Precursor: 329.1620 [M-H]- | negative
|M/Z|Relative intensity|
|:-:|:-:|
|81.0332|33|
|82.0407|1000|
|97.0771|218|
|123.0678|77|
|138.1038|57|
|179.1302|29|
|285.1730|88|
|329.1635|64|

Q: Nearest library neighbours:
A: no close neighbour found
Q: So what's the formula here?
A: C17H22N4O3
Q: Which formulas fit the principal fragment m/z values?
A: 285.1730 C16H21N4O-; 138.1038 C7H12N3-; 123.0678 C5H7N4-; 82.0407 C3H4N3-; 81.0332 C3H3N3-
Q: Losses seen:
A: CO2 (carbon dioxide) to 285.1730
Q: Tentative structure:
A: CC(C)Cn1ncnc1CN1CCOc2ccccc2C1C(=O)O
Q: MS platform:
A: Orbitrap ID-X, MSn scans merged into one pseudo-MS2
Q: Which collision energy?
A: NCE 15/20/40/60 merged
